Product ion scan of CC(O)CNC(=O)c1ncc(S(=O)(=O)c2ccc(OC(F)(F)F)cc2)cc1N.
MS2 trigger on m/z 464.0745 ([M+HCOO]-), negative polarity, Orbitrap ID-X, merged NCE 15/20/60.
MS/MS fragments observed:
418.0678:100[C16H15F3N3O5S-] 374.0417:4 317.0201:8 224.9834:33[C7H4F3O3S-] 155.9999:2[C5H4N2O2S-] 108.0329:9 84.9906:33[CF3O-] 44.9979:4
